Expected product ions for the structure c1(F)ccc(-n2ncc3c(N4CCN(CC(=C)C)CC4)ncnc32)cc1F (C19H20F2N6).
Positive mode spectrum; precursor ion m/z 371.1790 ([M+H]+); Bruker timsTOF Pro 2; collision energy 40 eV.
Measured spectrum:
230.053 3
233.064 5
247.080 15
248.078 5
260.075 2
261.082 3
274.090 100
300.106 26
315.117 5
371.178 5
